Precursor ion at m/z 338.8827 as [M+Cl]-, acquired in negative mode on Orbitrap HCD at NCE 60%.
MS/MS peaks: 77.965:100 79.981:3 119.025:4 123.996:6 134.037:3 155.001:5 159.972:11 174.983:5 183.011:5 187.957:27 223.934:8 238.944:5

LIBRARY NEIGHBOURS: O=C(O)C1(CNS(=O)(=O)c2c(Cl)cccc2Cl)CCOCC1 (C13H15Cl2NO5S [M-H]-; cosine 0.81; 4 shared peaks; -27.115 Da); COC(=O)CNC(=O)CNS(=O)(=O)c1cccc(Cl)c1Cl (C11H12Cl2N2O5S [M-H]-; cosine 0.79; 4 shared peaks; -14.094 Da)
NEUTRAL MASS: 303.9146
FORMULA: C6H6Cl2N2O4S2
FRAGMENTS: 223.934 C6H4Cl2NO2S-, 187.957 C6H3ClNO2S-, 79.981 H2NO2S-, 77.965 NO2S-
SMILES: Clc1c(Cl)cc(S(N)(=O)=O)cc1S(N)(=O)=O
NAME: dichlorphenamide
